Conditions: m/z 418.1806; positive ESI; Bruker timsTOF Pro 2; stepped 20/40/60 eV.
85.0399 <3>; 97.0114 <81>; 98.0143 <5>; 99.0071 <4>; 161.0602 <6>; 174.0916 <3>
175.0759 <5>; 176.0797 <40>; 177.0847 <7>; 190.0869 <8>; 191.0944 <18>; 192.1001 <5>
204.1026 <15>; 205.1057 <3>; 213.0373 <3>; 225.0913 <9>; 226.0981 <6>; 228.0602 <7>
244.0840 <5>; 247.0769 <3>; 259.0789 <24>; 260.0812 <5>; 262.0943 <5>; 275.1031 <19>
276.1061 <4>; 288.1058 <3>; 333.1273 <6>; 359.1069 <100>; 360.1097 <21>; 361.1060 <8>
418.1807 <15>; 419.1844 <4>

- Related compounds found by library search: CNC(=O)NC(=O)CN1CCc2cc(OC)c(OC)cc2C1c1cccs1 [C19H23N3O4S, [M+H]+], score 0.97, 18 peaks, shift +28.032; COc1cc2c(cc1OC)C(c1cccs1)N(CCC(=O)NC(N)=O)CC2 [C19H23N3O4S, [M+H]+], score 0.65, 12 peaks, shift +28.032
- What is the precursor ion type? [M+H]+
- MolecularFormula: C21H27N3O4S
- Compound: 1-{2-[6,7-dimethoxy-1-(thiophen-2-yl)-1,2,3,4-tetrahydroisoquinolin-2-yl]acetyl}-3-propylurea
- What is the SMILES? C(CC)NC(=O)NC(=O)CN1CCc2cc(OC)c(OC)cc2C1c1cccs1
